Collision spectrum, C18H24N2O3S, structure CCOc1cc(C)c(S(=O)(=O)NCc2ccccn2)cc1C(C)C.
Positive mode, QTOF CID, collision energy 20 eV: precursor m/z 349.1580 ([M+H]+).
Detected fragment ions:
171.0230|1.00 / 349.1588|0.61 / 241.0902|0.26 / 177.1282|0.14 / 149.0969|0.06 / 193.1227|0.05 / 173.0195|0.05 / 331.1473|0.03
